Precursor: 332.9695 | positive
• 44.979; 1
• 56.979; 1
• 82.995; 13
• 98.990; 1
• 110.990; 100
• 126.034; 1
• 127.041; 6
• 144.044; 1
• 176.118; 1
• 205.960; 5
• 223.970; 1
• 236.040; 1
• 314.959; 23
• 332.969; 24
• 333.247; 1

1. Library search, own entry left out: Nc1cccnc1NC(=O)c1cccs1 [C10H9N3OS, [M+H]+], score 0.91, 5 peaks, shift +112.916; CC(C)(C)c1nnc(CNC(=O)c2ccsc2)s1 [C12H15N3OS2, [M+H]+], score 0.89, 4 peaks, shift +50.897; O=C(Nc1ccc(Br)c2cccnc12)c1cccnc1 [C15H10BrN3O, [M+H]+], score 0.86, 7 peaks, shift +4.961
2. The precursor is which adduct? [M+H]+
3. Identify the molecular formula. C14H9BrN2OS
4. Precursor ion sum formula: C14H10BrN2OS+
5. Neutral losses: H2O (water) to 314.959
6. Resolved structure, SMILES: O=C(Nc1ccc(Br)c2cccnc12)c1cccs1
7. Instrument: Orbitrap ID-X, MSn scans merged into one pseudo-MS2
8. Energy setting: merged NCE 20/30/40/60
